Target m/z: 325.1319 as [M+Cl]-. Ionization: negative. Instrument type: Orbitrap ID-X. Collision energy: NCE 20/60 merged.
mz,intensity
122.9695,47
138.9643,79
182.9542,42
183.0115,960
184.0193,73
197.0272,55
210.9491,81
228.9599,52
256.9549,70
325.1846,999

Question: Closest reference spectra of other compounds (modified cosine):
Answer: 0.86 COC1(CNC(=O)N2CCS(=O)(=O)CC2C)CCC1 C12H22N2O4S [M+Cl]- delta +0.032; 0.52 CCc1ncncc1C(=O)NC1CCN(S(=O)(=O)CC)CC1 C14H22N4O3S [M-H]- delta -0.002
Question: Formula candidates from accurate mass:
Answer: C11H23ClN6O (+1.1 ppm), C16H22N2O3 (-1.9 ppm), C9H19FN8O2 (+3.4 ppm), C16H25ClF2 (+4.2 ppm); 8 CHNOPSFCl formulas within 5 ppm
Question: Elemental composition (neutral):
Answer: C16H22N2O3
Question: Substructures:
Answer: amide; lactam; methoxy; benzene ring
Question: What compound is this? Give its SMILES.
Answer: COc1cc(C)c(NC(=O)C2CCCC(=O)N2)c(C)c1C
